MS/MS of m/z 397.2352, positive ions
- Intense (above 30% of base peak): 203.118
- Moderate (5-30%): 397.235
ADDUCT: [M+H]+
NEUTRAL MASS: 396.2274
FORMULA: C21H28N6O2
PRECURSOR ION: C21H29N6O2+
FRAGMENTS: 203.118 C12H15N2O+
GROUPS: amide, pyridine, piperidine, pyrazole
SMILES: NC(=O)c1cc(C2CCCN(C(=O)c3ccc(N4CCCCCC4)nc3)C2)[nH]n1
INSTRUMENT: Orbitrap ID-X
COLLISION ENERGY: NCE 20
